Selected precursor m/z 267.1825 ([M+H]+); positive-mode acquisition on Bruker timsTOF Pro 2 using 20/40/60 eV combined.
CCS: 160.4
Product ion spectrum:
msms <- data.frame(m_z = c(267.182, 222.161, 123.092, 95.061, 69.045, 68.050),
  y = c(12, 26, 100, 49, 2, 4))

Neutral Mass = 266.1743
Precursor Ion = C13H23N4O2+
Fragments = 222.161 C12H20N3O+, 123.092 C7H11N2+, 95.061 C5H7N2+, 68.050 C4H6N+
Neutral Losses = CH3NO (formamide (or NH3 + CO)) to 222.161
Formula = C13H22N4O2
Rdbe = 5
Groups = amide; tertiary amine; morpholine; pyrazole
Smiles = CCn1cc(CCN2CCOC(C)C2C(N)=O)cn1
